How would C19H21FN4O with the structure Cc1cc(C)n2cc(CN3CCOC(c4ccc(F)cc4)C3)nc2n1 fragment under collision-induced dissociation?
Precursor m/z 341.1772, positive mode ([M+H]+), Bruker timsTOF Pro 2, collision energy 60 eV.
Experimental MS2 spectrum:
strong (>30%): 107.0606 134.0717 [C7H8N3+] 160.0873 [C9H10N3+]
medium (5-30%): 109.0452 [C7H6F+] 120.0560 148.0873 [C8H10N3+]
weak (<5%): 67.0290 92.0495 93.0448 119.0608 125.0401 [C7H6FO+] 133.0760
Ion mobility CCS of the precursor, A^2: 186.2
